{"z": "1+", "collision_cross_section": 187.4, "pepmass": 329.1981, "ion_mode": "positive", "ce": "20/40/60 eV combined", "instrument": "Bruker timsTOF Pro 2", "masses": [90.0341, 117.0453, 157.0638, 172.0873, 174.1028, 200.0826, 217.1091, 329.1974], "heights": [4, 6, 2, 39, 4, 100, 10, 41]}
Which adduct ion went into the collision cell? [M+H]+
Formula, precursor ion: C18H25N4O2+
What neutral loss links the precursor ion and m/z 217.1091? C7H12O
MolecularFormula: C18H24N4O2
What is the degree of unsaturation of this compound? 9
Identify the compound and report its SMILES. CCc1nc(-c2ccc(C(=O)NCC3(C)CCCCO3)cc2)n[nH]1
